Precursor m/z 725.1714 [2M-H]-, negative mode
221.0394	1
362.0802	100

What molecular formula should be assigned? C16H17N3O5S. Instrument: Bruker timsTOF Pro 2. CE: 20 eV. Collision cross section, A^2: 243.1.
